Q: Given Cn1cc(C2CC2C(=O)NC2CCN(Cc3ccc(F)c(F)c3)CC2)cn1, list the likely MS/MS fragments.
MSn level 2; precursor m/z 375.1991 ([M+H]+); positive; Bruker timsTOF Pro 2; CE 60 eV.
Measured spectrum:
80.0497 6 C5H6N+ / 94.0658 11 / 101.0204 6 / 104.0502 3 / 105.0453 5 C6H5N2+ / 106.0530 3 C6H6N2+ /
107.0300 4 / 121.0764 14 C7H9N2+ / 122.0605 3 C7H8NO+ / 127.0359 100 C7H5F2+ / 134.0478 5 C7H6N2O+ / 149.0711 7 C8H9N2O+
Ion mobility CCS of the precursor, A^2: 194.2
